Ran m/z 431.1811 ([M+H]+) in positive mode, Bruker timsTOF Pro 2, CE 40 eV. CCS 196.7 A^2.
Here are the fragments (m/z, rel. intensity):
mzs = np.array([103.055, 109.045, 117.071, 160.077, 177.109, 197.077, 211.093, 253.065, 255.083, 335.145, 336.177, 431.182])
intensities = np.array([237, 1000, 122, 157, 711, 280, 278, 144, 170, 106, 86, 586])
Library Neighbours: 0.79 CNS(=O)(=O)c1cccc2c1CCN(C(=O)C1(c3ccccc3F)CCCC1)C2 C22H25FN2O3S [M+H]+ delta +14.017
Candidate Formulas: C16H27N6O6P (+2.0 ppm), C23H27FN2O3S (+2.7 ppm), C12H28Cl2F4N8 (-2.8 ppm), C21H29F3N2S2 (+3.2 ppm), C16H29F6O4P (+7.1 ppm); 178 CHNOPSFCl formulas within 10 ppm
Formula: C23H27FN2O3S
Rdbe: 11
Smiles: CNS(=O)(=O)c1cccc2c1CCN(C(=O)C1(c3ccc(F)cc3)CCCCC1)C2
